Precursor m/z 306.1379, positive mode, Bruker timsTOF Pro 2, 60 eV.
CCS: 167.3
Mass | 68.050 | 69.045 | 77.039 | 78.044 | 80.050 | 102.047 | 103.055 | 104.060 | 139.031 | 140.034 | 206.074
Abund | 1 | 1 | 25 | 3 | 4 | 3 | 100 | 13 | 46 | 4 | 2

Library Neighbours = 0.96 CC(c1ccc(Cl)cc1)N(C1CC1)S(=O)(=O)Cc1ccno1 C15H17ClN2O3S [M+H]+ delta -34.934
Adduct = [M+H]+
Candidate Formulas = C14H19N5OS (-1.3 ppm), C15H25Cl2NO (-2.3 ppm), C8H22Cl2FN7 (+2.8 ppm), C16H20ClN3O (+3.7 ppm); 28 CHNOPSFCl formulas within 10 ppm
Formula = C16H20ClN3O
Precursor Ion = C16H21ClN3O+
Fragments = 139.031 C8H8Cl+; 103.055 C8H7+; 102.047 C8H6+; 80.050 C5H6N+; 77.039 C6H5+
Groups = methoxy; tertiary amine; benzene ring; pyrrolidine; imidazole; aryl chloride
Smiles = COC1CC(c2ncc[nH]2)N(CCc2cccc(Cl)c2)C1
